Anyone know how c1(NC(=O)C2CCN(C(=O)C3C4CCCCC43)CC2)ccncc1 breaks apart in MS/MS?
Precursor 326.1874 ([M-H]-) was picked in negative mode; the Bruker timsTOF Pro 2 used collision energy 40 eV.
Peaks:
ions <- data.frame(MZ = c(93.046, 110.061, 138.093, 204.114, 204.141, 206.154, 232.135, 326.188),
  I = c(100, 3, 25, 23, 11, 6, 13, 60),
  ion = c("C5H5N2-", "C6H8NO-", "C8H12NO-", "C11H14N3O-", "C13H18NO-", "C13H20NO-", "C14H18NO2-", "C19H24N3O2-"))
